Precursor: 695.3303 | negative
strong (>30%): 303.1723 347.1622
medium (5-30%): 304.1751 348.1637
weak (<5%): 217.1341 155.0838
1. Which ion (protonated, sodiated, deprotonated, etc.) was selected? [2M-H]-
2. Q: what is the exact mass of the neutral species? 348.1685
3. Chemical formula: C18H24N2O5
4. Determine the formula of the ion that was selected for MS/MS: C36H47N4O10-
5. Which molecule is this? 2-methoxy-2-methyl-3-[4-(2-methylbenzamido)piperidin-1-yl]-3-oxopropanoic acid
6. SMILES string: COC(C)(C(=O)O)C(=O)N1CCC(NC(=O)c2ccccc2C)CC1
7. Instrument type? Bruker timsTOF Pro 2
8. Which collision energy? stepped 20/40/60 eV
9. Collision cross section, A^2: 256.3
